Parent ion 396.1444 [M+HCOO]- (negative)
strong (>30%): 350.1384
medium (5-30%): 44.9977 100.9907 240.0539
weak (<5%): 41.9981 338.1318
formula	C16H22ClN5O2
diagnostic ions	41.9981 = cyanate
smiles	Cc1cc(CC(=O)NC2CC(Cn3cc(Cl)cn3)CC2O)n(C)n1
instrument	Orbitrap ID-X
collision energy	20% (normalized)
